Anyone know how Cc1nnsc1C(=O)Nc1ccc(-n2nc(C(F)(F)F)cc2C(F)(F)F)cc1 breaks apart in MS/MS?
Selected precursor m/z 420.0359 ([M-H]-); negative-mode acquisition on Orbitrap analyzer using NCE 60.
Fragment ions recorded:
70.9957;100.0,203.0043;7.9 <C5HF6N2->,263.0666;2.3
